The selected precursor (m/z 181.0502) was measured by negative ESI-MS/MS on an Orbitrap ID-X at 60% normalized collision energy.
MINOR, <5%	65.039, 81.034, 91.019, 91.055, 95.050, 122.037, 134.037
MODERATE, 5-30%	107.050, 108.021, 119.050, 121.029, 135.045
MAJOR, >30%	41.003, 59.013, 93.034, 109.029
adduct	[M-H]-
formula	C9H10O4
fragments	109.029 C6H5O2-, 93.034 C6H5O-, 59.013 C2H3O2-
class	Phenylpropanoids and polyketides / Phenylpropanoic acids
smiles	Oc1cc(CCC(=O)O)ccc1O
name	Dihydrocaffeic acid
